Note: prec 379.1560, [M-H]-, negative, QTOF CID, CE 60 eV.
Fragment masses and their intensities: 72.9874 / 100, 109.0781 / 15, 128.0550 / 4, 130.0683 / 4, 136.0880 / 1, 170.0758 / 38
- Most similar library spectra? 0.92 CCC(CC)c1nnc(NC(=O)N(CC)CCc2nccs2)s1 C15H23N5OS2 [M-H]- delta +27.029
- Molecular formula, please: C16H24N6O3S
- Calculated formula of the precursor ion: C16H23N6O3S-
- Predicted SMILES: n1nc(NC(=O)NC2(c3nc(C)no3)CCOCC2)sc1CCC(C)C
- Which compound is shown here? 1-[4-(3-methyl-1,2,4-oxadiazol-5-yl)oxan-4-yl]-3-[5-(3-methylbutyl)-1,3,4-thiadiazol-2-yl]urea
